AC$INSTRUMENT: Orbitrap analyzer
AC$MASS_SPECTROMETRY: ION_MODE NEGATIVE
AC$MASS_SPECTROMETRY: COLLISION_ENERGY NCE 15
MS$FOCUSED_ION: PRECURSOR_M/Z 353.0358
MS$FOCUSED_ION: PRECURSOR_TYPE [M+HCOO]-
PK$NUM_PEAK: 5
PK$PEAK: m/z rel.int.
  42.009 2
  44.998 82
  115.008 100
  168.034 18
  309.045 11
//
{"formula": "C8H8N10S2", "smiles": "Cn1nnnc1Sc1ccc(Sc2nnnn2C)nn1"}
